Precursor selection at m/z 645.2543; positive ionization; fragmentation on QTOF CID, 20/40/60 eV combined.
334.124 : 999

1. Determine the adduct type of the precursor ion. [2M+Na]+
2. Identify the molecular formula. C16H19F2NO3
3. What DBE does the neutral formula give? 7
